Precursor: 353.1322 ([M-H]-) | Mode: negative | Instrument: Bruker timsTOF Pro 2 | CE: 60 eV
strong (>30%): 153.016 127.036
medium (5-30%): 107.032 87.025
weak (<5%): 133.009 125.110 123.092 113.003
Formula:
C17H20F2N2O4
What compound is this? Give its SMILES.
O=C(Cc1ccc(F)c(F)c1)N1CCN(C2(C(=O)O)CCOC2)CC1
